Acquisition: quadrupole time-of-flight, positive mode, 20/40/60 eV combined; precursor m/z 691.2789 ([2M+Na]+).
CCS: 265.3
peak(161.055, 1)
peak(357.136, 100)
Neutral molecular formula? C16H22N4O2S
What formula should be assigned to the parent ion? C32H44N8NaO4S2+
What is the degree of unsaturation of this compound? 8
